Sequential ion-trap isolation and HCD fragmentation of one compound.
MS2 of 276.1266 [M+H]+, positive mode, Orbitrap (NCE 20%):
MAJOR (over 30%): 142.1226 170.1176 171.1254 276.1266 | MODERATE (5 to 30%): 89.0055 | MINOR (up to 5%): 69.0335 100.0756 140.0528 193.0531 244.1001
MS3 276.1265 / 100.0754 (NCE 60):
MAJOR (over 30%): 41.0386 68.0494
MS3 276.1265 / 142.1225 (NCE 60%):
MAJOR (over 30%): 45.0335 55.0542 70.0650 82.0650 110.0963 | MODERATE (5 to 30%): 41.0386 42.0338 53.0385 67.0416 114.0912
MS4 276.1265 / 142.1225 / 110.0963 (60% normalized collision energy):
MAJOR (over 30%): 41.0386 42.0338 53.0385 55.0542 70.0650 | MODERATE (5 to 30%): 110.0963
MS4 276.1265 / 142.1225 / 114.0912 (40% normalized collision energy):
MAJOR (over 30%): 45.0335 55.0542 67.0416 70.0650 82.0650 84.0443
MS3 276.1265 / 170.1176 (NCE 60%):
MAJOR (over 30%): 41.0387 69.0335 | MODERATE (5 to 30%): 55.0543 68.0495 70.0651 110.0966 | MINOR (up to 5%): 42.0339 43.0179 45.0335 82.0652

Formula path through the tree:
C12H22NO4S+, minus C7H12O3S gives C5H10NO+
C12H22NO4S+, minus C4H6O3S gives C8H16NO+, minus CH4O gives C7H12N+
C12H22NO4S+, minus C4H6O3S gives C8H16NO+, minus C2H4 gives C6H12NO+
C12H22NO4S+, minus C3H6O2S gives C9H16NO2+
Q: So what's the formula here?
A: C12H21NO4S
Q: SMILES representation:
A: COC1CCN(C(=O)C(C)(C)S(=O)(=O)C2CC2)C1
